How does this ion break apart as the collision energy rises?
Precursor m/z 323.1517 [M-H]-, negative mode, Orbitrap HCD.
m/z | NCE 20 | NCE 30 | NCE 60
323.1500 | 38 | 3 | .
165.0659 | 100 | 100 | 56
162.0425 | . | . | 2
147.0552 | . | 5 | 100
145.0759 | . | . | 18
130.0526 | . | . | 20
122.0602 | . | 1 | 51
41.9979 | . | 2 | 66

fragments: 147.0552 C8H7N2O-; 145.0759 C9H9N2-; 130.0526 C8H6N2-; 122.0602 C7H8NO-; 41.9979 CNO-
formula: C18H20N4O2
smiles: Cc1cc(C)c(C(=O)NCCc2nc3ccccc3n2C)c(=O)[nH]1
